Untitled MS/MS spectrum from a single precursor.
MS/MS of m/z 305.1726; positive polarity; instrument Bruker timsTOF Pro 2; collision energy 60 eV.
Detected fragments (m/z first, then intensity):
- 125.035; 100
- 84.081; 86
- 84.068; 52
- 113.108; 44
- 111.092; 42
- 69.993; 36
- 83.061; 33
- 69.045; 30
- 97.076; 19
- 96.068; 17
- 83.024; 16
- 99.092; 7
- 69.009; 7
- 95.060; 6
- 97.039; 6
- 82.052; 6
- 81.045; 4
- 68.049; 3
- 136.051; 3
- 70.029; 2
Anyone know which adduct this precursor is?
[M+H]+
Neutral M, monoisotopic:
304.1648
Assigned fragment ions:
125.035 C5H5N2O2+, 113.108 C6H13N2+, 111.092 C6H11N2+, 97.076 C5H9N2+, 84.081 C5H10N+, 84.068 C4H8N2+, 83.061 C4H7N2+, 69.045 C3H5N2+
From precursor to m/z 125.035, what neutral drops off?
C9H16N4
Anyone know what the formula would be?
C14H20N6O2
Rings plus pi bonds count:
8
Substructures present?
tertiary amine, urea, piperazine, imidazole
Translate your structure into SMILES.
CCN1CCN(C(=O)Nc2cc(C)on2)CC1c1ncc[nH]1
